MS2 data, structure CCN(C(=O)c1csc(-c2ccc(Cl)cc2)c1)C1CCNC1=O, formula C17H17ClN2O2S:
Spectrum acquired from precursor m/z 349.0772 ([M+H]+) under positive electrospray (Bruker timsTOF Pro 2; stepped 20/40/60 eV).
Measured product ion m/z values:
m/z 149.0162 / 46.6, 158.0194 / 5.8 "C10H6S+", 192.9877 / 5.8 "C10H6ClS+", 220.9833 / 100.0 "C11H6ClOS+", 349.0773 / 3.6 "C17H18ClN2O2S+".
CCS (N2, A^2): 185.7
